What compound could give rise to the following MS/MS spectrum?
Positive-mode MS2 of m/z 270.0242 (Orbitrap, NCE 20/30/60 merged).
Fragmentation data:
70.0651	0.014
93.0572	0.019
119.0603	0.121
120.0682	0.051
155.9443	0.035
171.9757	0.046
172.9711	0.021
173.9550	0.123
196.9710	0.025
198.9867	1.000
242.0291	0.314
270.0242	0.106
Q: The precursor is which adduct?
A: [M+H]+
Q: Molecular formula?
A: C10H12BrN3O
Q: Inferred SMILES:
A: c1(N2CCNC(=O)C2C)ccc(Br)cn1
